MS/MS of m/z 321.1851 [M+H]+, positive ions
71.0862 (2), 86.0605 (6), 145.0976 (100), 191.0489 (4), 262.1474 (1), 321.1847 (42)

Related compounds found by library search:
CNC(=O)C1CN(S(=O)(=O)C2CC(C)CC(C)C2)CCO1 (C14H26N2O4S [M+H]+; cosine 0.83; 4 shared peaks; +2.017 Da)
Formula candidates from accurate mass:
C16H30Cl2N2 (-2.4 ppm), C14H28N2O4S (+2.6 ppm), C10H21F5N6 (+9.5 ppm), C19H28O2S (-9.9 ppm); 28 CHNOPSFCl formulas within 10 ppm
Elemental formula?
C14H28N2O4S
Assign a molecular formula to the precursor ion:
C14H29N2O4S+
Structure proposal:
CNC(=O)C1CN(S(=O)(=O)CC(C(C)C)C(C)C)CCO1
Instrument:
Bruker timsTOF Pro 2
Which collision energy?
20 eV
CCS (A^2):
174.1
